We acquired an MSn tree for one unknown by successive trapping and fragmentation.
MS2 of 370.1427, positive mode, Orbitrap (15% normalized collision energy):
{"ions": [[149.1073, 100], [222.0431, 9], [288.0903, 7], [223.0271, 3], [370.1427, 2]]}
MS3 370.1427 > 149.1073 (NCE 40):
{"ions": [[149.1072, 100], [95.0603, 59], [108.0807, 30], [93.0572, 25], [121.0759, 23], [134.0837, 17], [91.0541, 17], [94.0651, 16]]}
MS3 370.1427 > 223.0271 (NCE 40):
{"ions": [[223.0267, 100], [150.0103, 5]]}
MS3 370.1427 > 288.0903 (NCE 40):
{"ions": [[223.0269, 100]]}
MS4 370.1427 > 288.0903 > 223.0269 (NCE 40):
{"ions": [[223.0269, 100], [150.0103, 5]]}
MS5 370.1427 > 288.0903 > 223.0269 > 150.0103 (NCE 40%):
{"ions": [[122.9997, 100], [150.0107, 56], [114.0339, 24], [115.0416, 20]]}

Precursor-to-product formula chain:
C19H21ClN5O+ -(C10H8ClN3O)-> C9H13N2+
C19H21ClN5O+ -(C4H6N2)-> C15H15ClN3O+
How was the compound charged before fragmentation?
[M+H]+
What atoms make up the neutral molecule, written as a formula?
C19H20ClN5O
Candidate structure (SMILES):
Cn1cc(C2CCCCN2C(=O)c2cn(-c3cccc(Cl)c3)cn2)cn1
